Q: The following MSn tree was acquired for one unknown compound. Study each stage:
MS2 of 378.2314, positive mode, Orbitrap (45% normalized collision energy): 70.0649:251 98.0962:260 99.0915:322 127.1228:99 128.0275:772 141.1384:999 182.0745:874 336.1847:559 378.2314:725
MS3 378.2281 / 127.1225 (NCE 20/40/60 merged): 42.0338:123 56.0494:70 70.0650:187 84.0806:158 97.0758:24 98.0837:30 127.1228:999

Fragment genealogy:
C19H32N5OS+, minus C12H17N3OS gives C7H15N2+
{"adduct": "[M+H]+", "formula": "C19H31N5OS", "smiles": "Cc1nnc(N2CCC(OCC#CCN3CCN(C(C)C)CC3)CC2)s1", "name": "1-(4-{[1-(5-methyl-1,3,4-thiadiazol-2-yl)piperidin-4-yl]oxy}but-2-yn-1-yl)-4-(propan-2-yl)piperazine"}
